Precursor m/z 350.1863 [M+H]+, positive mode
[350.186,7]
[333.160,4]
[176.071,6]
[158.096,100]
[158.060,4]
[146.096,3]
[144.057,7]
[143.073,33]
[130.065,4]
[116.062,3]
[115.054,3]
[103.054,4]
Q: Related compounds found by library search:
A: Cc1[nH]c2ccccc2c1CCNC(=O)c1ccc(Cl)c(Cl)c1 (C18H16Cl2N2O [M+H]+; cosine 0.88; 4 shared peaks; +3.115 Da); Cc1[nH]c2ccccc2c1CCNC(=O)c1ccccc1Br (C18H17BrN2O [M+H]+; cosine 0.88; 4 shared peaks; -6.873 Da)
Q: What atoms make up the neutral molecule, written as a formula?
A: C21H23N3O2
Q: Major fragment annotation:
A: 158.096 C11H12N+, 144.057 C10H8O+, 143.073 C10H9N+
Q: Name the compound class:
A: Organoheterocyclic compounds > Indoles and derivatives > Tryptamines and derivatives
Q: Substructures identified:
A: amide; secondary amine; benzene ring; indole
Q: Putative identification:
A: Panobinostat
Q: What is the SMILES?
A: c1cc(C=CC(=O)NO)ccc1CNCCc1c(C)[nH]c2ccccc12
Q: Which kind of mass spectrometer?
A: Orbitrap ID-X
Q: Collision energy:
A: NCE 15/20/60 merged
